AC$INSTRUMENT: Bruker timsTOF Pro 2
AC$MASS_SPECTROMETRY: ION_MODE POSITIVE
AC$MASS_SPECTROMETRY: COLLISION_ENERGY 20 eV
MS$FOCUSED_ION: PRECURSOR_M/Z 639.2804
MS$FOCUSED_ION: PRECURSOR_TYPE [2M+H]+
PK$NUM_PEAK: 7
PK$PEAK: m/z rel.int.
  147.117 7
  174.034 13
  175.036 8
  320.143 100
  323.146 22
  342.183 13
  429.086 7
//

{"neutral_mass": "319.1354", "formula": "C16H21N3O2S", "fragments": "320.143 C16H22N3O2S+, 147.117 C11H15+", "smiles": "Cn1cc(S(=O)(=O)N2CCC(c3ccccc3)C2(C)C)cn1"}
